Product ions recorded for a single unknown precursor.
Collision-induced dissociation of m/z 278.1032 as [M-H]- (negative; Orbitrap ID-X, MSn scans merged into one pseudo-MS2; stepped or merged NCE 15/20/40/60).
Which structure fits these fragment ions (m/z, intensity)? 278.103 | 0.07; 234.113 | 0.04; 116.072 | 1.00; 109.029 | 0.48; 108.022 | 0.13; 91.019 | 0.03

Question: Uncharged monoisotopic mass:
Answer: 279.1107
Question: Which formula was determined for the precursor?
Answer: C14H16NO5-
Question: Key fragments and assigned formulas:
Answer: 234.113 C13H16NO3-, 116.072 C5H10NO2-, 109.029 C6H5O2-, 108.022 C6H4O2-
Question: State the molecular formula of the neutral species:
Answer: C14H17NO5
Question: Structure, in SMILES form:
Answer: C(C(=O)O)N(CCC)C(=O)C1COc2ccccc2O1
